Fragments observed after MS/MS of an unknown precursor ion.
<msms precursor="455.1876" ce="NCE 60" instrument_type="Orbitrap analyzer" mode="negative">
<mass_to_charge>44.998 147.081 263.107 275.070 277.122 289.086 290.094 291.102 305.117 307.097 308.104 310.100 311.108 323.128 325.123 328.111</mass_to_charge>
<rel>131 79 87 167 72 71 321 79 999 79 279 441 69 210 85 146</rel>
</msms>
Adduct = [M+HCOO]-
Formula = C22H28F2O5
Smiles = CC1CC2C3CC(F)C4=CC(=O)C=CC4(C)C3(F)C(O)CC2(C)C1(O)C(=O)CO
